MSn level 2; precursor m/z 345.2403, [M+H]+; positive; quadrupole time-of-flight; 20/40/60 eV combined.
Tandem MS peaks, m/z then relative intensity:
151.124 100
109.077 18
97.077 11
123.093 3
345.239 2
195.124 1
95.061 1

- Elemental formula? C18H28N6O
- Structural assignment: COc1cncc(N2CCN(Cc3cn(C)nc3C(C)(C)C)CC2)n1
